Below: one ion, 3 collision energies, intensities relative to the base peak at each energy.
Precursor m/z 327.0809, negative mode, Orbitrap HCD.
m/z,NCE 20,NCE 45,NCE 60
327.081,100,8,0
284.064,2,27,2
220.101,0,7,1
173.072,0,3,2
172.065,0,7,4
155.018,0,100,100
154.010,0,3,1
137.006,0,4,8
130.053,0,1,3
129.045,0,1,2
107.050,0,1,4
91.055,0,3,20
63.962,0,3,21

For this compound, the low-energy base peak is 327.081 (C17H15N2O3S-) and the high-energy base peak is 155.018 (C7H7O2S-).
Ionized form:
[M-H]-
What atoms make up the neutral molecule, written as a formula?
C17H16N2O3S
What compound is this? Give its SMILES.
Cc1ncc(-c2ccc(NS(=O)(=O)c3ccccc3C)cc2)o1
